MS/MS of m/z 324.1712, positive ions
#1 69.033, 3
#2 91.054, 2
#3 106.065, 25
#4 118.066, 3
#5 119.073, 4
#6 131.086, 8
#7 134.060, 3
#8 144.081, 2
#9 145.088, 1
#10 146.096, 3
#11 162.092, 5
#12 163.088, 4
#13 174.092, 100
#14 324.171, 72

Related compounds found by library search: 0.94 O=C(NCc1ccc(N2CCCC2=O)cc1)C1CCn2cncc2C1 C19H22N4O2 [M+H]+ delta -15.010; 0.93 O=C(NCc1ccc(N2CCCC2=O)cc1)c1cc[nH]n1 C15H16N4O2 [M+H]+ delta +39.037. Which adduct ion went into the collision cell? [M+H]+. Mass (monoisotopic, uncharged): 323.1634. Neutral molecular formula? C19H21N3O2. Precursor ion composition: C19H22N3O2+. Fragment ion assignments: 174.092 C11H12NO+, 131.086 C10H11+, 106.065 C7H8N+. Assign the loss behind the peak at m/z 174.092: C8H10N2O. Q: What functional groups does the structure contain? amide, lactam, benzene ring, pyridine. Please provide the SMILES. O=C(CCc1cccnc1)NCc1ccc(N2CCCC2=O)cc1. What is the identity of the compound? N-{[4-(2-oxopyrrolidin-1-yl)phenyl]methyl}-3-(pyridin-3-yl)propanamide. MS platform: Bruker timsTOF Pro 2. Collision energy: stepped 20/40/60 eV. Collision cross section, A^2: 169.6.
